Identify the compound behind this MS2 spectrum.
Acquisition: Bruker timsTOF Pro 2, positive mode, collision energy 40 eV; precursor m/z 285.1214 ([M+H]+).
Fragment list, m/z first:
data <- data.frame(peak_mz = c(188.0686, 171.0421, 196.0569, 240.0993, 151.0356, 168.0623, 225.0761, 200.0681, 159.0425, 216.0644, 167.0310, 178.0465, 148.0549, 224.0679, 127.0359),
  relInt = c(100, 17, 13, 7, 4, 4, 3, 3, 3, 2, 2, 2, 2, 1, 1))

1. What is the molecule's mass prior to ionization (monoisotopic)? 284.1136
2. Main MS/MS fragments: 196.0569 C10H8F2NO+, 188.0686 C9H9F3N+, 171.0421 C9H6F3+
3. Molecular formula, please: C14H15F3N2O
4. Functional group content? amide; secondary amine; benzene ring; trifluoromethyl; alkyne
5. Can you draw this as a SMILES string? CC#CCNC(C)(C(N)=O)c1cccc(C(F)(F)F)c1
